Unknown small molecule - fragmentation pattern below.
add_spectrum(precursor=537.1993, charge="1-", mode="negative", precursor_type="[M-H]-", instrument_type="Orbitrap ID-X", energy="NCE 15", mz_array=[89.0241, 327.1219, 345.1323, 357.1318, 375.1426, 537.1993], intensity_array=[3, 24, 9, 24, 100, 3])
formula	C26H34O12
np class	Shikimates and Phenylpropanoids / Lignans
groups	phenol, alcohol, methoxy, glycoside, benzene ring
smiles	COc1cc(C(O)C2COC(c3ccc(OC4OC(CO)C(O)C(O)C4O)c(OC)c3)C2CO)ccc1O
name	challenge-125
reported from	Saussurea laniceps
